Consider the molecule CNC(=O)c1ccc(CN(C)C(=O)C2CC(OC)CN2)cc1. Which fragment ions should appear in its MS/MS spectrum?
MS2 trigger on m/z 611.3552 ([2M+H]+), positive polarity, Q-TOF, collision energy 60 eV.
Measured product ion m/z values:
100.076 100
148.076 48
179.119 36
68.050 27
247.144 24
120.082 6
215.118 2
